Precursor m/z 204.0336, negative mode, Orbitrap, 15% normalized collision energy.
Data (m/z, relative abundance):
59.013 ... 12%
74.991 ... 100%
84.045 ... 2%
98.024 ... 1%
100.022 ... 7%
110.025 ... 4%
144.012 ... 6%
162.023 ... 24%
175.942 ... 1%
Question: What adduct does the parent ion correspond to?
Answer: [M-H]-
Question: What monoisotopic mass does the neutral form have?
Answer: 205.0409
Question: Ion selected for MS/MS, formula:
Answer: C7H10NO4S-
Question: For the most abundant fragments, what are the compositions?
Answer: 162.023 C5H8NO3S-, 74.991 C2H3OS-, 59.013 C2H3O2-
Question: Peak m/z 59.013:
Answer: C2H3O2-
Question: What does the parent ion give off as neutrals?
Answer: C2H2O (ketene) to 162.023
Question: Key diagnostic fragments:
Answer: 59.013 = acetate or sugar cross-ring ion
Question: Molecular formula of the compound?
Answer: C7H11NO4S
Question: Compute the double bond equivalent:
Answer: 3
Question: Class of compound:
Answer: Organic acids and derivatives > Carboxylic acids and derivatives > Amino acids, peptides, and analogues
Question: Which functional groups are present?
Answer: carboxylic acid; amide; thioether
Question: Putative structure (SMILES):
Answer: CC(=O)NC(CSC(C)=O)C(=O)O
Question: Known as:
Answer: Dacisteine
